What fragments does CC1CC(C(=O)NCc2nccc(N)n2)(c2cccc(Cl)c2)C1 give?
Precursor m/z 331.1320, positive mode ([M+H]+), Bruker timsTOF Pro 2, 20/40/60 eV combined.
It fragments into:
strong (>30%): 129.070 [C10H9+] 144.094 [C11H12+] 179.063 [C11H12Cl+] 331.133 [C17H20ClN4O+]
medium (5-30%): 125.016 [C7H6Cl+] 143.086 [C11H11+] 151.031 [C9H8Cl+] 313.122 [C17H18ClN4+]
CCS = 183.2
